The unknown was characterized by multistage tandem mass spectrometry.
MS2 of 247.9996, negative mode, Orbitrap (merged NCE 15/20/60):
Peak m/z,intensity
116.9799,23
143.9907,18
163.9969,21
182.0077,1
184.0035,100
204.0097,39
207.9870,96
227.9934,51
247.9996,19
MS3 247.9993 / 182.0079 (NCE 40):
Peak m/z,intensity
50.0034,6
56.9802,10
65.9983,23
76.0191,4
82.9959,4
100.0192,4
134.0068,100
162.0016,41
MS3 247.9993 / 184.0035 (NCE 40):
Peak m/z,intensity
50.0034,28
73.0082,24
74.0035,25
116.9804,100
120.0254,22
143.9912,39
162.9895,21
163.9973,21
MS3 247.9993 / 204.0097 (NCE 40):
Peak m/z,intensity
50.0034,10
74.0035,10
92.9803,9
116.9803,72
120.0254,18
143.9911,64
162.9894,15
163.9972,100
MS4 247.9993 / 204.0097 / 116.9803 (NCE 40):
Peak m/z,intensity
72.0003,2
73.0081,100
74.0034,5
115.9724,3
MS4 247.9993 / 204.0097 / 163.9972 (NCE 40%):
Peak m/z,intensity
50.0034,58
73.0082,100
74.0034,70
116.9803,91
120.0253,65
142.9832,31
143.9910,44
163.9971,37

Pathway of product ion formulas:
C9H5F3NO2S-, minus CF2O gives C8H5FNOS-
C9H5F3NO2S-, minus CHFO2 gives C8H4F2NS-
C9H5F3NO2S-, minus CO2 gives C8H5F3NS-, minus CH4F3N gives C7HS-
C9H5F3NO2S-, minus CO2 gives C8H5F3NS-, minus F2H2 gives C8H3FNS-
How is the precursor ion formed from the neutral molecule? [M-H]-
Which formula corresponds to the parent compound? C9H6F3NO2S
Identify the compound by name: 4-(2,2,2-trifluoroethyl)-4H-thieno[3,2-b]pyrrole-5-carboxylic acid
Write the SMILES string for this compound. O=C(O)c1cc2sccc2n1CC(F)(F)F
